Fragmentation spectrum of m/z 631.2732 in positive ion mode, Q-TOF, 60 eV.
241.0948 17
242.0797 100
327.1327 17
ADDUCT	[2M+Na]+
FORMULA	C16H20N2O4
GROUPS	carboxylic acid; amide; lactam; benzene ring
SMILES	CC(C)(NC(=O)Cc1ccc(N2CCCC2=O)cc1)C(=O)O
